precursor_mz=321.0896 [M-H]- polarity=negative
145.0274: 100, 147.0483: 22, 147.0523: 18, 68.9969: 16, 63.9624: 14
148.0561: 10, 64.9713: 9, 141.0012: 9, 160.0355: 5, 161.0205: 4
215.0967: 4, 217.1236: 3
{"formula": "C13H17F3N2O2S", "fragments": "147.0483 C6H11O2S-, 145.0274 C7H4F3-, 68.9969 CF3-", "smiles": "O=S(=O)(NCCC1CCNC1)c1ccccc1C(F)(F)F", "name": "N-[2-(pyrrolidin-3-yl)ethyl]-2-(trifluoromethyl)benzene-1-sulfonamide", "instrument": "Bruker timsTOF Pro 2", "collision_energy": "60 eV", "ccs": "167.0"}
